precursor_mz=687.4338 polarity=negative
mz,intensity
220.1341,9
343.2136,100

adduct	[2M-H]-
neutral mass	344.2212
formula	C19H28N4O2
precursor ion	C38H55N8O4-
fragments	343.2136 C19H27N4O2-; 220.1341 C13H18NO2-
name	3-[({[5-(propan-2-yl)-1H-1,2,4-triazol-3-yl]methyl}[(1r,4r)-4-hydroxycyclohexyl]amino)methyl]phenol
smiles	CC(C)c1nc(CN(Cc2cccc(O)c2)C2CCC(O)CC2)n[nH]1
instrument	Bruker timsTOF Pro 2
collision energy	40 eV
ccs	260.6
